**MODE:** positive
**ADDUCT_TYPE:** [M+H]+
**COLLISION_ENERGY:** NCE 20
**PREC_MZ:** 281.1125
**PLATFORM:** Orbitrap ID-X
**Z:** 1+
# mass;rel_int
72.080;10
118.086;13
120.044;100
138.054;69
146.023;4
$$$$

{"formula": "C13H16N2O5", "class": "Amino acids, peptides, and analogues", "groups": "carboxylic acid, urea, benzene ring", "smiles": "CC(C)C(NC(=O)Nc1ccccc1C(=O)O)C(=O)O"}
